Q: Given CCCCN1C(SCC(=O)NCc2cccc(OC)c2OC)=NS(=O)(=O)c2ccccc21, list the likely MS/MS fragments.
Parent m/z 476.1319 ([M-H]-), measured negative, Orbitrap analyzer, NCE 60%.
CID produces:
**30-100%** 41.998 [CNO-], 57.975 [CNS-], 191.082, 253.064 [C11H13N2O3S-], 346.086
**5-30%** 316.039, 330.055
